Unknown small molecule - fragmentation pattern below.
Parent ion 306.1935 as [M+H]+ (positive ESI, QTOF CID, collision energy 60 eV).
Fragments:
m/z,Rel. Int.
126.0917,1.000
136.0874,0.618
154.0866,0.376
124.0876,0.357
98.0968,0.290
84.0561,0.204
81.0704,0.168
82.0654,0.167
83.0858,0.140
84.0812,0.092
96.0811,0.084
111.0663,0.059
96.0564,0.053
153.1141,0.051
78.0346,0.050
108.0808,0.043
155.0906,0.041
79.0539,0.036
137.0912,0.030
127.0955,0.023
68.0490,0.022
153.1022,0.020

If [M+H]+ is correct, the neutral compound is 306.1935 - 1.0073 = 305.1862 Da.
At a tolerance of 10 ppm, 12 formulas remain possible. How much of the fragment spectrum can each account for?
C12H24FN5O3 -0.3 ppm, 83%
C15H23N5O2 +3.4 ppm, 98%
C10H24ClN9 +6.2 ppm, 82%
C10H21F2N9 -8.4 ppm, 89%
For C15H23N5O2, m/z 154.0866 corresponds to C8H12NO2+; C10H21F2N9 offers no such fragment.
Top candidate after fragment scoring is C15H23N5O2 at +3.4 ppm with RDBE 7.
Main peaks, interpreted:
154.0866 C8H12NO2+, loss of C7H12N4
136.0874 C7H10N3+, loss of C8H14N2O2
126.0917 C7H12NO+, loss of C8H12N4O
124.0876 C6H10N3+, loss of C9H14N2O2
98.0968 C6H12N+, loss of C9H12N4O2
84.0561 C3H6N3+, loss of C12H18N2O2
81.0704 C6H9+, loss of C9H15N5O2
Cleavage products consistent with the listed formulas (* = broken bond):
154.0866 *C(=O)CC1CCCCNC1=O
136.0874 *Cc1nnc(C)n1C1CC1
126.0917 *CC1CCCCNC1=O
124.0876 *c1nnc(C)n1C1CC1
Output: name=N-[(4-cyclopropyl-5-methyl-4H-1,2,4-triazol-3-yl)methyl]-2-(2-oxoazepan-3-yl)acetamide; formula=C15H23N5O2; smiles=Cc1nnc(CNC(=O)CC2CCCCNC2=O)n1C1CC1
